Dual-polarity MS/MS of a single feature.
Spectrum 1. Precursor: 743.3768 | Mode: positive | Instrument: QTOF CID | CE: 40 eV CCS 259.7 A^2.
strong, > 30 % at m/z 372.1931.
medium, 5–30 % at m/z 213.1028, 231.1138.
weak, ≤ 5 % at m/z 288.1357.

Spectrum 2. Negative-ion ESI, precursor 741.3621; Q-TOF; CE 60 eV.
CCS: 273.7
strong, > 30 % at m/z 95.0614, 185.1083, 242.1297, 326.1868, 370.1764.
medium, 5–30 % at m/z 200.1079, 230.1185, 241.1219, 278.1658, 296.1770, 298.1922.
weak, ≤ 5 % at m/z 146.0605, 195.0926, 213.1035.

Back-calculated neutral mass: 371.1848 from 743.3768 as [2M+H]+; 371.1847 from 741.3621 as [2M-H]-.
What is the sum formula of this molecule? C20H25N3O4. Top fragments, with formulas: from the [2M+H]+ precursor, 372.1931 C20H26N3O4+, 213.1028 C13H13N2O+. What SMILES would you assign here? Cc1cc(C)n(Cc2cccc(C(=O)N(CC(=O)O)C3CCOCC3)c2)n1.
